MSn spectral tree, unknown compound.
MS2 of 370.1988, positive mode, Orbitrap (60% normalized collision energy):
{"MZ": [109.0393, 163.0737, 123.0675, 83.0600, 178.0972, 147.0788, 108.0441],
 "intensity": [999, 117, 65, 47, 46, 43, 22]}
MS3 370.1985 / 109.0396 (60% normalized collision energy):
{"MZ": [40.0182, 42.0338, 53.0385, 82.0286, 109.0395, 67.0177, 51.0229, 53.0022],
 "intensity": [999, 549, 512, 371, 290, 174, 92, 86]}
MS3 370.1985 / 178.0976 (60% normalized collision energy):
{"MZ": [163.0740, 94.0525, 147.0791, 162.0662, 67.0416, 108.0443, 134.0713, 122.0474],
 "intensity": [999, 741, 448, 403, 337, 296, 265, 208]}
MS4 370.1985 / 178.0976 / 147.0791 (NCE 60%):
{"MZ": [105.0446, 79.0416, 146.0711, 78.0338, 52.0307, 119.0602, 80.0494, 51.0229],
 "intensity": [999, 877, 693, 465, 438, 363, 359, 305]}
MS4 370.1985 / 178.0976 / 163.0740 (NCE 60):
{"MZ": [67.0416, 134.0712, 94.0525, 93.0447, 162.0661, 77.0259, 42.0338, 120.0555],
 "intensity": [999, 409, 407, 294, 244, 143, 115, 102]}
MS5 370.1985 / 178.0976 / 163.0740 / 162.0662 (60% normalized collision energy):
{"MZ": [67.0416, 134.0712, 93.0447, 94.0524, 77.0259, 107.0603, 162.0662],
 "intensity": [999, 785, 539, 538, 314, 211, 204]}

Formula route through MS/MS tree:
C18H24N7O2+, minus C13H19N5O gives C5H5N2O+
C18H24N7O2+, minus C9H12N4O gives C9H12N3O+, minus CH3O gives C8H9N3+
C18H24N7O2+, minus C9H12N4O gives C9H12N3O+, minus CH3 gives C8H9N3O+, minus H gives C8H8N3O+
- Adduct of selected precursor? [M+H]+
- Molecular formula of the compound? C18H23N7O2
- Proposed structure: O=C(Nc1ccc(OC)c(-n2nnnc2C)c1)c1cnn(C(C)(C)C)c1C
